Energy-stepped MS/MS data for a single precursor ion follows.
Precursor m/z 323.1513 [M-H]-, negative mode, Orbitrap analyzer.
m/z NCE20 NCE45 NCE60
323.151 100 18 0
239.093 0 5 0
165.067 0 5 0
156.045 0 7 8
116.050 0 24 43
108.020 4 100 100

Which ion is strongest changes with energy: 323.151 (C18H19N4O2-) at the low end, 108.020 (C4H2N3O-) at the high end.
{"fragments": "116.050 C8H6N-; 108.020 C4H2N3O-", "formula": "C18H20N4O2", "smiles": "O=C(Cn1ccc2ccccc21)Nc1cnn(C2CCOCC2)c1"}
